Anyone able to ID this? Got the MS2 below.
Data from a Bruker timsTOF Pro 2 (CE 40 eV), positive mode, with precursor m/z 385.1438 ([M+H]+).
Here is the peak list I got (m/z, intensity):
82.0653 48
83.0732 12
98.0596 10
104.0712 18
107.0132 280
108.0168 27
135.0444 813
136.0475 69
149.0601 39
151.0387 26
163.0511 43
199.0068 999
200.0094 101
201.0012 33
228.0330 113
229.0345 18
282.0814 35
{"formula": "C17H24N2O6S", "smiles": "CCN(CC(=O)O)C1CCN(S(=O)(=O)c2cccc3c2OCCO3)CC1", "name": "2-{[1-(2,3-dihydro-1,4-benzodioxine-5-sulfonyl)piperidin-4-yl](ethyl)amino}acetic acid"}
